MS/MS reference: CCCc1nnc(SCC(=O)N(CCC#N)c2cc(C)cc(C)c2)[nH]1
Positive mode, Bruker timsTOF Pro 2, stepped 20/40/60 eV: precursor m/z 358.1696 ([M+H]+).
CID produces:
68.0499=0.03
70.0656=0.05
84.9859=0.05 "C2HN2S+"
87.0012=0.03
97.0763=0.07
112.0874=0.04 "C5H10N3+"
121.0889=0.06 "C8H11N+"
127.0330=0.24 "C5H7N2S+"
131.0736=0.05 "C9H9N+"
134.0970=0.10 "C9H12N+"
146.0967=0.10 "C10H12N+"
156.0594=1.00 "C6H10N3S+"
175.1234=0.12 "C11H15N2+"
184.0545=0.62 "C7H10N3OS+"
186.0502=0.04
358.1703=0.62 "C18H24N5OS+"
